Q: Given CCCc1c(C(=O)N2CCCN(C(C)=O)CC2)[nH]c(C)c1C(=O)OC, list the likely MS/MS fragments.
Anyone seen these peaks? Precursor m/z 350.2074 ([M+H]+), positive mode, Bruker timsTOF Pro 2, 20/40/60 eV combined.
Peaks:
mass;RelativeIntensity;Annotation
208.0975;1.00;C11H14NO3+
176.0714;0.74;C10H10NO2+
120.0817;0.44;C8H10N+
143.1186;0.39;C7H15N2O+
318.1816;0.22;C17H24N3O3+
148.0764;0.21;C9H10NO+
100.0763;0.15;C5H10NO+
127.0873;0.12;C6H11N2O+
101.1081;0.11;C5H13N2+
350.2084;0.07;C18H28N3O4+
103.0551;0.05;C8H7+
93.0708;0.05;
Ion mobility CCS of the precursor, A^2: 183.4
